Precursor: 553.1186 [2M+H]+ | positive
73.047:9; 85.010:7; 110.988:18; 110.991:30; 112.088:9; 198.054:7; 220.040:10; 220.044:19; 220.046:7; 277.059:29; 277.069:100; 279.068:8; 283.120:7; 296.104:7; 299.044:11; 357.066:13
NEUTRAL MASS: 276.0569
FORMULA: C13H12N2O3S
FRAGMENTS: 220.044 C11H10NO2S+, 110.988 C5H3OS+, 85.010 C4H5S+
GROUPS: amide, benzene ring, thiophene
SMILES: NC(=O)COc1cccc(NC(=O)c2ccsc2)c1
INSTRUMENT: Bruker timsTOF Pro 2
COLLISION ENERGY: stepped 20/40/60 eV
CCS: 222.3
